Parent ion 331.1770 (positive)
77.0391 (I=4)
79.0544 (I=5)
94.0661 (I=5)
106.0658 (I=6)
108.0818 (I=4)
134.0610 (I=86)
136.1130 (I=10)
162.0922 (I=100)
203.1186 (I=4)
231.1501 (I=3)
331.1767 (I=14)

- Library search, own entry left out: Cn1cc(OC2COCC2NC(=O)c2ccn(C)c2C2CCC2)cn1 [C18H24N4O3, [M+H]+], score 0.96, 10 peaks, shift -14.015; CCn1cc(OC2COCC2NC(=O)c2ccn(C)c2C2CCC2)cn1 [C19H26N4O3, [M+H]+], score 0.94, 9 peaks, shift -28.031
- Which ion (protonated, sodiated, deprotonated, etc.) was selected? [M+H]+
- Formulas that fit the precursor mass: C11H28Cl2N6O (-1.3 ppm), C17H22N4O3 (+1.6 ppm), C12H28FN2O5P (-6.9 ppm), C17H25ClF2N2 (+6.9 ppm), C10H27FN6OS2 (+7.7 ppm); 39 CHNOPSFCl formulas within 10 ppm
- Which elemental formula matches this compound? C17H22N4O3
- The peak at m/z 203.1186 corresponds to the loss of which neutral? C5H8N2O2
- Hydrogen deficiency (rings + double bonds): 9
- Structure, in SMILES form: c1(C(=O)NC2COCC2Oc2cn[nH]c2)ccn(C)c1C1CCC1
- Which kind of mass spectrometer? Bruker timsTOF Pro 2
- Energy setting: 20/40/60 eV combined
- Collision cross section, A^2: 176.1
